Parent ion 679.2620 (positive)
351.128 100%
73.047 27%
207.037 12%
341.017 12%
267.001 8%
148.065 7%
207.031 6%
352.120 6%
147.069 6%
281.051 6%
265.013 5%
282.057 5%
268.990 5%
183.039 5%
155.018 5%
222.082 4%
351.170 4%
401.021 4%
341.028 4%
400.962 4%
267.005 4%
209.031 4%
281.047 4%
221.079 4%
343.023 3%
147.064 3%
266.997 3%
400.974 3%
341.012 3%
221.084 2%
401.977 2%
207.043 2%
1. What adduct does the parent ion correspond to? [2M+Na]+
2. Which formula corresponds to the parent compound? C17H20N4OS
3. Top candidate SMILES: O=C(C1CCCN1c1cnc2ccccc2n1)N1CCSCC1
4. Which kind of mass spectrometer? Bruker timsTOF Pro 2
5. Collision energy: 60 eV
6. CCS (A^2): 242.2
